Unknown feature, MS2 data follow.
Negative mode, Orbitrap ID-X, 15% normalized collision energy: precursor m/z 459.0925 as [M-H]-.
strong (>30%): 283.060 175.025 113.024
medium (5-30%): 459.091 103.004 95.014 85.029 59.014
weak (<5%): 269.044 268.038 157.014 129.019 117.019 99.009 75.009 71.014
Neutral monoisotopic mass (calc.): 460.1006
Which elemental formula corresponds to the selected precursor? C22H19O11-
Fragment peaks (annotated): 283.060 C16H11O5-, 175.025 C6H7O6-, 113.024 C5H5O3-, 95.014 C5H3O2-, 85.029 C4H5O2-
What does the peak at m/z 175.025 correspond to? C6H7O6-
Name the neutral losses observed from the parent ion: C6H8O6 (an anhydro-hexuronic acid) to 283.060
Informative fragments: 175.025 = glucuronate minus water, 113.024 = hexuronic-acid or hexose ring fragment, 59.014 = acetate or sugar cross-ring ion
Assigned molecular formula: C22H20O11
Ring/double-bond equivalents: 13
Predicted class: Flavonoids / Flavonoid glycosides
NP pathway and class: Shikimates and Phenylpropanoids > Flavonoids
Detected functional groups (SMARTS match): carboxylic acid; phenol; alcohol; methoxy; glycoside; benzene ring
Can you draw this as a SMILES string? COc1c(OC2OC(C(=O)O)C(O)C(O)C2O)cc(O)c2c(=O)cc(-c3ccccc3)oc12
Library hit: Wogonoside
Genus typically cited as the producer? Scutellaria
